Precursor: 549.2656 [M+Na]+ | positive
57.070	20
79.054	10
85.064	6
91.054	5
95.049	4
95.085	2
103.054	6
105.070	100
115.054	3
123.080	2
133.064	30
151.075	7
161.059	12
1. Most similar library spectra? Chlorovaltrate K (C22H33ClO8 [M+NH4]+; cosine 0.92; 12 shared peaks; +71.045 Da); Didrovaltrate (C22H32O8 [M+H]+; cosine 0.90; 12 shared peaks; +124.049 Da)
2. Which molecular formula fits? C27H42O10
3. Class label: Organic acids and derivatives > Carboxylic acids and derivatives > Tetracarboxylic acids and derivatives
4. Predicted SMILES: CC(=O)OC1CC2C(COC(=O)CC(C)C)=COC(OC(=O)CC(C)C)C2C1(O)COC(=O)CC(C)C
5. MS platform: Orbitrap ID-X
6. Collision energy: NCE 60
